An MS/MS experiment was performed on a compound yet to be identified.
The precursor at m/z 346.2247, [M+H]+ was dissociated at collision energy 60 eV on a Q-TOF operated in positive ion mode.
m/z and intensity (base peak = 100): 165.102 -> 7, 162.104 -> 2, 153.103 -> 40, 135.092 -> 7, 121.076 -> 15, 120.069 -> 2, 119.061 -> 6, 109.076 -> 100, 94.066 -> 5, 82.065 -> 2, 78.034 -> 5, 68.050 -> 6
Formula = C18H27N5O2
Smiles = Cc1nn(CCO)c(C)c1CNCc1ccnc(N2CCOCC2)c1
Name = 2-{3,5-dimethyl-4-[({[2-(morpholin-4-yl)pyridin-4-yl]methyl}amino)methyl]-1H-pyrazol-1-yl}ethan-1-ol
